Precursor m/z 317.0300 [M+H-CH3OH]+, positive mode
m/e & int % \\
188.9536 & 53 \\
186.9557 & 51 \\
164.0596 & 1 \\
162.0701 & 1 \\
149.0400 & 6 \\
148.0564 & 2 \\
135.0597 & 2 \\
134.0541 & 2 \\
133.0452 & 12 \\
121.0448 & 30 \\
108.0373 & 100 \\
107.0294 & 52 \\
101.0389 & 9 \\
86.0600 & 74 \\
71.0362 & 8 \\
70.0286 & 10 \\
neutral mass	348.0485
formula	C13H18BrFN2O3
smiles	COC(CN(CC(N)=O)Cc1cc(Br)ccc1F)OC
instrument	Bruker timsTOF Pro 2
collision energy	60 eV
ccs	159.6
